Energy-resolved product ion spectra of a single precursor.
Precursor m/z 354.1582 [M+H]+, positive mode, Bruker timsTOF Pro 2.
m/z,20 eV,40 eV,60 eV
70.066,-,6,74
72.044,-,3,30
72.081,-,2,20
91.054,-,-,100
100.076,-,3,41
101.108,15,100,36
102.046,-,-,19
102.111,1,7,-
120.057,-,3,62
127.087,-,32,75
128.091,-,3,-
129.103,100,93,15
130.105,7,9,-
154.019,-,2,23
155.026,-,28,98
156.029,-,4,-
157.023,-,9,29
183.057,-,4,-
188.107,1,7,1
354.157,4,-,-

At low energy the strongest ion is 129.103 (C6H13N2O+), but at high energy 91.054 (C7H7+) outgrows it.
{"fragments": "155.026 C8H8ClO+; 129.103 C6H13N2O+; 127.087 C6H11N2O+; 102.046 C8H6+; 101.108 C5H13N2+; 100.076 C5H10NO+; 91.054 C7H7+; 72.081 C4H10N+", "formula": "C17H24ClN3O3", "smiles": "C1CN(C)C(=O)CN(C(=O)NCCc2cc(Cl)ccc2OCC)C1"}
